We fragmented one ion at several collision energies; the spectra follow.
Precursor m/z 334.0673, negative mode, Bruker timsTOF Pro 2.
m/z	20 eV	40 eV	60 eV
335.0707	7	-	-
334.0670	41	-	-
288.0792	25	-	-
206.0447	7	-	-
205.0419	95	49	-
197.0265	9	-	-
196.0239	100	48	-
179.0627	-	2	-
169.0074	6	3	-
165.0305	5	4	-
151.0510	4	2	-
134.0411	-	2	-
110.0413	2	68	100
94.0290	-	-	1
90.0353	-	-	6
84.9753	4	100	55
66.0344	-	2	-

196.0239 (C9H7FNOS-) rules the low-energy spectrum, and 110.0413 (C6H5FN-) rules the high-energy one.
So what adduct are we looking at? [M-H]-
Give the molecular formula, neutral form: C15H14FN3O3S
Structure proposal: Cc1cc(C(=O)N2CSCC2C(=O)Nc2cccc(F)c2)on1
Which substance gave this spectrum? N-(3-fluorophenyl)-3-(3-methyl-1,2-oxazole-5-carbonyl)-1,3-thiazolidine-4-carboxamide
